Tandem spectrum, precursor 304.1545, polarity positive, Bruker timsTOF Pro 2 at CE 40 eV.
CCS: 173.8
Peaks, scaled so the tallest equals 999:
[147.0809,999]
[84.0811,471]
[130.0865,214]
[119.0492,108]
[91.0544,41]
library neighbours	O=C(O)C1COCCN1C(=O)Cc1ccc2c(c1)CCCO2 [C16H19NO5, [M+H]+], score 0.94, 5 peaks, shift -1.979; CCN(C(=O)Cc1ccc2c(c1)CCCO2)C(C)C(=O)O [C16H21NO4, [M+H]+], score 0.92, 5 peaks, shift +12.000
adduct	[M+H]+
candidate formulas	C17H21NO4 (+0.5 ppm), C10H21N7O2S (-1.7 ppm), C12H24F3NO2S (-2.5 ppm), C18H17N5 (-3.9 ppm); 23 CHNOPSFCl formulas within 10 ppm
formula	C17H21NO4
fragments	147.0809 C10H11O+, 130.0865 C6H12NO2+, 119.0492 C8H7O+, 91.0544 C7H7+, 84.0811 C5H10N+
smiles	O=C(O)C1CCCCN1C(=O)Cc1ccc2c(c1)CCCO2
